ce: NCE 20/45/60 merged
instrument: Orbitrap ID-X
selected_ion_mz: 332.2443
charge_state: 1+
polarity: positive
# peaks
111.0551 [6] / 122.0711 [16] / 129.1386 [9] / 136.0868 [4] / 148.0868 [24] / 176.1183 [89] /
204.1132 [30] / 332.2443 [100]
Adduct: [M+H]+
Formula: C18H29N5O
Smiles: C1CC(C(=O)N2CCN(CCC)CC2)CN(c2nccc(C)n2)C1
Name: 4-METHYL-2-[3-(4-PROPYLPIPERAZINE-1-CARBONYL)PIPERIDIN-1-YL]PYRIMIDINE
